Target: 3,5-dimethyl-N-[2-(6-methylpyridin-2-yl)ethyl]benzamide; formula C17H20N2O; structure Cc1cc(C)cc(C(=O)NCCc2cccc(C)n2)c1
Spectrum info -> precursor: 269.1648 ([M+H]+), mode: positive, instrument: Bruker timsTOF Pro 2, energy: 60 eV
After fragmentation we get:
+++, >30%: m/z 77.0386, 79.0543, 92.0497, 103.0544, 105.0701, 120.0812
++, 5-30%: m/z 133.0648
CCS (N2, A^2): 168.2
